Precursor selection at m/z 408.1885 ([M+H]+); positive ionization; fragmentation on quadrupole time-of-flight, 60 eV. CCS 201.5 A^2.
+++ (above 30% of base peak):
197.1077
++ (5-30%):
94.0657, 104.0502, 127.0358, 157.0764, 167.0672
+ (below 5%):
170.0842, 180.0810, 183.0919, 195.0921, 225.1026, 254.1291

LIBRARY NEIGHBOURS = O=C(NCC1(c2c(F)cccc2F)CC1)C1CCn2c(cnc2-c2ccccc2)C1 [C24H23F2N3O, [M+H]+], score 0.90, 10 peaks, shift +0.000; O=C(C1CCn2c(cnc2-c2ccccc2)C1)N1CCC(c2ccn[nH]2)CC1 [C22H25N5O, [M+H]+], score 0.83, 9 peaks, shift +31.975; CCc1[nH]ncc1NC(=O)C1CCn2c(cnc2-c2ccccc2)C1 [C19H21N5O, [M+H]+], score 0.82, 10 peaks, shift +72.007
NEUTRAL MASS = 407.1809
CANDIDATE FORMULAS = C24H23F2N3O (+0.7 ppm), C16H30ClF4N3S (+6.7 ppm), C11H30N5O9P (+7.6 ppm); 105 CHNOPSFCl formulas within 10 ppm
FORMULA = C24H23F2N3O
SMILES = CC1c2cc(F)cc(F)c2CCN1C(=O)C1CCn2c(cnc2-c2ccccc2)C1
